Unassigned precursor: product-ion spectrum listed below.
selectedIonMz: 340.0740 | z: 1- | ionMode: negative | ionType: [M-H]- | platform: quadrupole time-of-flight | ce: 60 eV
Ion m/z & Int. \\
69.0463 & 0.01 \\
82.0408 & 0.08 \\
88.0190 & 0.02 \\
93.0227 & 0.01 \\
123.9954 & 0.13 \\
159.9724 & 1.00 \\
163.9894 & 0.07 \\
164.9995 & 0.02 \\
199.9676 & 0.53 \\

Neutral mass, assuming [M-H]-: 340.0740 + 1.0073 = 341.0813 Da.
How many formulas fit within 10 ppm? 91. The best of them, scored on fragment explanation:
C9H14ClF2N7O3 -0.6 ppm, 100%
C14H17Cl2N5O +0.8 ppm, 100%
C13H17ClN5O2P +1.3 ppm, 100%
C12H15F4N3O2S -2.4 ppm, 100%
Fragment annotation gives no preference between C14H17Cl2N5O and C9H14ClF2N7O3; C14H17Cl2N5O is the formula (+0.8 ppm, RDBE 8).
How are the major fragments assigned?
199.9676 C8H4Cl2NO-, loss of C6H12N4
163.9894 C8H3ClNO-, loss of C6H13ClN4
159.9724 C6H4Cl2N-, loss of C8H12N4O
123.9954 C6H3ClN-, loss of C8H13ClN4O
82.0408 C3H4N3-, loss of C11H12Cl2N2O
The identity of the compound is C(=O)(CN(C)Cc1ncnn1CC)Nc1ccc(Cl)c(Cl)c1, formula C14H17Cl2N5O.
